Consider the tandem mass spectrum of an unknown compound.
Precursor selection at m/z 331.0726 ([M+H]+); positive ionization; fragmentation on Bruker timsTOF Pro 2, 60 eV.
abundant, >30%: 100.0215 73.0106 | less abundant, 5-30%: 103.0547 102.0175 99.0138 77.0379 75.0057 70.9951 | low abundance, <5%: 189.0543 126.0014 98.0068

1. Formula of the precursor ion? C14H14F3N2O2S+
2. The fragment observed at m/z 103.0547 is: C8H7+
3. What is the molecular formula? C14H13F3N2O2S
4. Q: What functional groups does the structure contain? amide, benzene ring, thiazole, trifluoromethyl
5. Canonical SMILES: Cc1ncsc1C(=O)NCCc1ccc(OC(F)(F)F)cc1
